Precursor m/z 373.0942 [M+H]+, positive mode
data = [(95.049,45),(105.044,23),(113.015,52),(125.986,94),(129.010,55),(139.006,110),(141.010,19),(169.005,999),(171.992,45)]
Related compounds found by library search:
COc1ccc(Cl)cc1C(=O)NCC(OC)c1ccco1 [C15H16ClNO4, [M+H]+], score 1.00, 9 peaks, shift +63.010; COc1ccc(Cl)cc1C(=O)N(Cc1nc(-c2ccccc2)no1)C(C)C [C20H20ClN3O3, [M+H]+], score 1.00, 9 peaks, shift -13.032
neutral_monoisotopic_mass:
372.0877
Candidate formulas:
C7H17ClF4N8OS (-0.4 ppm), C13H26ClN2O2PS2 (+2.0 ppm), C19H17ClN2O4 (-2.0 ppm), C10H19ClFN6O4P (-2.3 ppm), C10H10F6N8O (-3.4 ppm); 75 CHNOPSFCl formulas within 5 ppm
So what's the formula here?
C19H17ClN2O4
Annotate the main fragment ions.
169.005 C8H6ClO2+; 129.010 C6H6ClO+; 125.986 C6H3ClO+; 113.015 C6H6Cl+; 95.049 C6H7O+
Give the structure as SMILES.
COc1cccc(-c2cc(CNC(=O)c3cc(Cl)ccc3OC)no2)c1
Which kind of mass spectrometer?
Orbitrap ID-X
Energy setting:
60% (normalized)
